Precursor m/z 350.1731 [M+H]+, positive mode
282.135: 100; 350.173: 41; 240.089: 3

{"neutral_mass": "349.1651", "formula": "C18H19N7O", "fragments": "282.135 C15H16N5O+", "groups": "benzene ring, imidazole, pyrazole, pyrimidine", "smiles": "O=c1[nH]c(NCC(C)Cn2ccnc2)nc2c1cnn2-c1ccccc1", "instrument": "Bruker timsTOF Pro 2", "collision_energy": "20 eV", "ccs": "178.6"}
